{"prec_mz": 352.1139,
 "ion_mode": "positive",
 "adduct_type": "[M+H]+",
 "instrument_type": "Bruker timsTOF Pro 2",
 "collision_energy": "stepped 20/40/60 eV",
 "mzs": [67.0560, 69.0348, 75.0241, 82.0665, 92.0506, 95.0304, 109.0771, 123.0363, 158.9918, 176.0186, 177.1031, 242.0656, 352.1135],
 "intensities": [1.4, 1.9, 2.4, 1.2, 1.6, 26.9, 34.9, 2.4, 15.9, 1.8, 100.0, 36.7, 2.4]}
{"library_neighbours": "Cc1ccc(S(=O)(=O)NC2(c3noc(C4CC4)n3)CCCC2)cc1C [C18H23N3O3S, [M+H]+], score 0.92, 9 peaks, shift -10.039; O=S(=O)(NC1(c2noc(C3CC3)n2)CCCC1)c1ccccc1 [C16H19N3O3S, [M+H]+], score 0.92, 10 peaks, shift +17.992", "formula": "C16H18FN3O3S", "smiles": "O=S(=O)(NC1(c2noc(C3CC3)n2)CCCC1)c1ccc(F)cc1"}
